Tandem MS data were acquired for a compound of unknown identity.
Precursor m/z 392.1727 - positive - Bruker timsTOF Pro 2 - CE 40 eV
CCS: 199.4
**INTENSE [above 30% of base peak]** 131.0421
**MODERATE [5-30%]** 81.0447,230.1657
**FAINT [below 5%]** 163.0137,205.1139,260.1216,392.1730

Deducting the [M+H]+ adduct from the precursor gives 392.1727 - 1.0073 = 391.1654 Da.
Taking C19H23F2N5S from the 100 candidates at 10 ppm (+3.1 ppm error, RDBE 10).
Which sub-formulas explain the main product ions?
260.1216 C14H18N3S+, loss of C5H6F2N2
230.1657 C14H20N3+, loss of C5H4F2N2S
163.0137 C5H5F2N2S+, loss of C14H19N3
131.0421 C5H5F2N2+, loss of C14H19N3S
81.0447 C4H5N2+, loss of C15H19F2N3S
Everything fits CCn1c(SCc2nccn2C(F)F)nnc1-c1ccc(C(C)(C)C)cc1, a C19H23F2N5S molecule.
